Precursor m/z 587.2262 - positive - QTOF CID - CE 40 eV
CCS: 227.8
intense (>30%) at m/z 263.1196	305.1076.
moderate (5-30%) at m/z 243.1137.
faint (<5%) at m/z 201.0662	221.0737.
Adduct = [2M+Na]+
Formula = C14H16F2N2O2
Rdbe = 7
Groups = amide, benzene ring
Smiles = Cc1nc2c(C(=O)N(CC(F)F)C(C)C)cccc2o1
Name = N-(2,2-difluoroethyl)-2-methyl-N-(propan-2-yl)-1,3-benzoxazole-4-carboxamide
